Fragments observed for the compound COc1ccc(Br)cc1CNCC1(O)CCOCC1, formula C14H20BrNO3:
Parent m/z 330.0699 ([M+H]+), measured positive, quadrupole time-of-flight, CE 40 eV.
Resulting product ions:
medium (5–30 %) at m/z 90.047 91.055 92.063 120.058.
tall (> 30 %) at m/z 168.966 198.976.
CCS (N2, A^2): 170.3
